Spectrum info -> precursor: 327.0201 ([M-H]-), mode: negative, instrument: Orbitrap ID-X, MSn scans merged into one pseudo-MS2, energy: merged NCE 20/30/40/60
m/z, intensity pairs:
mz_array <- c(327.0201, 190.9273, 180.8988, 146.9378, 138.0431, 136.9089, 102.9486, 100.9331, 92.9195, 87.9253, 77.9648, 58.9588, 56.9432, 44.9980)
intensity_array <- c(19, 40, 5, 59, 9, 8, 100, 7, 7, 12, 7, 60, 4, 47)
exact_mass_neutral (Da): 328.0285
Give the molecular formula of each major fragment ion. 138.0431 C6H6N2O2-; 77.9648 NO2S-; 44.9980 CHO2-
Identify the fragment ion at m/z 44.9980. CHO2-
Provide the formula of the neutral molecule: C13H13ClN2O4S
Compound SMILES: CC1=NS(=O)(=O)N(C)C=C1C(=O)OCc1ccccc1Cl
Identify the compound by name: 2-CHLOROBENZYL 2,5-DIMETHYL-2H-1,2,6-THIADIAZINE-4-CARBOXYLATE 1,1-DIOXIDE
